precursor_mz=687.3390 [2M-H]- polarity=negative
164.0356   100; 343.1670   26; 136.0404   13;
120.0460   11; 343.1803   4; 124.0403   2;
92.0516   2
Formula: C19H24N2O4
Groups: amide, methoxy, benzene ring, pyridine
Smiles: c1(CN(C)C(=O)Cn2c(C)cc(O)cc2=O)cc(C)c(OC)c(C)c1
Instrument: Bruker timsTOF Pro 2
Collision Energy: 60 eV
Ccs: 258.6
